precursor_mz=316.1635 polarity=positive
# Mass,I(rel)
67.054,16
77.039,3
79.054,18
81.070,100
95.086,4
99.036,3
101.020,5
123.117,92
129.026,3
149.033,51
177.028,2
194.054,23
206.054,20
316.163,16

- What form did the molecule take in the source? [M+H-H2O]+
- exact_mass_neutral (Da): 333.1664
- Formulas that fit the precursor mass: C15H22F3N3O2 (+1.1 ppm), C13H27N5OS2 (+3.3 ppm), C12H23N5O6 (+5.9 ppm); 34 CHNOPSFCl formulas within 10 ppm
- Formula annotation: C15H22F3N3O2
- Number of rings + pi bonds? 5
- Suggested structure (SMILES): CC(O)(CNC(=O)Cn1ccc(C(F)(F)F)n1)C1CCCCC1
- Which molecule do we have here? N-(2-cyclohexyl-2-hydroxypropyl)-2-[3-(trifluoromethyl)-1H-pyrazol-1-yl]acetamide
- Instrument: Bruker timsTOF Pro 2
- Energy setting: stepped 20/40/60 eV
- Collision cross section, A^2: 173.3
